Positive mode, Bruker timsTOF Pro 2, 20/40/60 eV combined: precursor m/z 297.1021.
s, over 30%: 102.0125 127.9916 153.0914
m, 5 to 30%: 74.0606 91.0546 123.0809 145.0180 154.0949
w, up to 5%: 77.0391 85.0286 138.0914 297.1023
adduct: [M+H]+
formula: C12H16N4O3S
smiles: CCc1ccc(C(COC)NC(=O)Nc2nncs2)o1
name: 3-[1-(5-ethylfuran-2-yl)-2-methoxyethyl]-1-(1,3,4-thiadiazol-2-yl)urea
